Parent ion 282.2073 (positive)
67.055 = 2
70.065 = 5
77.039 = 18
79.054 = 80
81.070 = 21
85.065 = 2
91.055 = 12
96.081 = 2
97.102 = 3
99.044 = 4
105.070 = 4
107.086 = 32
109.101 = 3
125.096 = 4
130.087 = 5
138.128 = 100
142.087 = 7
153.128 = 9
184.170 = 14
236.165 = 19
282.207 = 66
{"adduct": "[M+H]+", "formula": "C16H27NO3", "precursor_ion": "C16H28NO3+", "neutral_losses": "C2H6O (ethanol) to 236.165", "groups": "amide", "name": "N-{3-ethoxyspiro[3.4]octan-1-yl}-N-methyloxolane-3-carboxamide", "smiles": "CCOC1CC(N(C)C(=O)C2CCOC2)C12CCCC2", "instrument": "Bruker timsTOF Pro 2", "collision_energy": "20/40/60 eV combined", "ccs": "166.3"}
